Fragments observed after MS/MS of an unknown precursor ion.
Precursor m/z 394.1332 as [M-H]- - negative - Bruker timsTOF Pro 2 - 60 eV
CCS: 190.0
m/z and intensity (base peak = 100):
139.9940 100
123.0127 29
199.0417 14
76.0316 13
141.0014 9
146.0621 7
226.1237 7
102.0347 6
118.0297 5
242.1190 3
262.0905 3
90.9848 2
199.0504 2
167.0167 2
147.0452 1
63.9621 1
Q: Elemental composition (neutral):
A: C19H25NO6S
Q: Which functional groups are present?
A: carboxylic acid; amide; methoxy; benzene ring; pyrrolidine
Q: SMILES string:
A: COCCS(=O)(=O)c1ccc(C(=O)N2C(C(=O)O)CC3CCCCC32)cc1
